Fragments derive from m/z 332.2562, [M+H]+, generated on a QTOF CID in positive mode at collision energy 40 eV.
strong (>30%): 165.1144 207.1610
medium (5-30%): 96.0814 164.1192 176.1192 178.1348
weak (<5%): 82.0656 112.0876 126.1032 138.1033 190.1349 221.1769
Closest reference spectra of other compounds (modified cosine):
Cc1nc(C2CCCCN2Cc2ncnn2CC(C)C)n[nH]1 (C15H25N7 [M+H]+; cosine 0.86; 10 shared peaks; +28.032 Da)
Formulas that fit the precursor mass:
C17H29N7 (+1.4 ppm), C14H30FN7O (-2.0 ppm), C16H34ClN5 (-4.1 ppm), C16H33N3O4 (+5.5 ppm), C14H33N7S (-8.7 ppm); 8 CHNOPSFCl formulas within 10 ppm
Which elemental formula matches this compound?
C17H29N7
Q: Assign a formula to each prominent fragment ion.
207.1610 C11H19N4+, 190.1349 C11H16N3+, 178.1348 C10H16N3+, 176.1192 C10H14N3+, 165.1144 C8H13N4+, 164.1192 C9H14N3+, 96.0814 C6H10N+
Groups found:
tertiary amine; piperidine
Canonical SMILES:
CC(C)c1nc(C2CCCCN2Cc2ncnn2C(C)(C)C)n[nH]1
